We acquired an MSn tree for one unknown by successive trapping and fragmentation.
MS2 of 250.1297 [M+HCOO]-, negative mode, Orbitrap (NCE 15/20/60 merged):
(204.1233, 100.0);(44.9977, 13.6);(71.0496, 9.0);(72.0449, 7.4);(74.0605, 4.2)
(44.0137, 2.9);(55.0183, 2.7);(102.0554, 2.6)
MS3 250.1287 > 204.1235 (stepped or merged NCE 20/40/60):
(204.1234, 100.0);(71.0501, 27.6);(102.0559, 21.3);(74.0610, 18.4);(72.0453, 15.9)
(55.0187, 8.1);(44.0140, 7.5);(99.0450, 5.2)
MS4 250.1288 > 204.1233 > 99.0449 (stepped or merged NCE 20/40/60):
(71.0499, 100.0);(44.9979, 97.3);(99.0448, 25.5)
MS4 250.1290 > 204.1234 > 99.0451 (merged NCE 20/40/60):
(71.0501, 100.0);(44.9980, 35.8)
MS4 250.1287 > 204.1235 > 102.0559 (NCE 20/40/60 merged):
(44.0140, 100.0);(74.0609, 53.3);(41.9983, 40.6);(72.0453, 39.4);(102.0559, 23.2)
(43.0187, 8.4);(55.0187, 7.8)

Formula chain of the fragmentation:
C10H20NO6- -(CH2O2)-> C9H18NO4- -(C4H11NO2)-> C5H7O2-
C10H20NO6- -(CH2O2)-> C9H18NO4- -(C4H11NO2)-> C5H7O2-
C10H20NO6- -(CH2O2)-> C9H18NO4- -(C5H10O2)-> C4H8NO2-
formula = C9H19NO4
class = Lipids and lipid-like molecules > Fatty Acyls > Fatty amides
smiles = C(O)C(C)(C)C(O)C(=O)NCCCO
